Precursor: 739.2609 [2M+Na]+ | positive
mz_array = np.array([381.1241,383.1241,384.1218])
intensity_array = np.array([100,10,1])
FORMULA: C19H22N2O3S
FRAGMENTS: 381.1241 C19H22N2NaO3S+
RDBE: 10
INSTRUMENT: Bruker timsTOF Pro 2
COLLISION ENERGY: 40 eV
CCS: 271.2
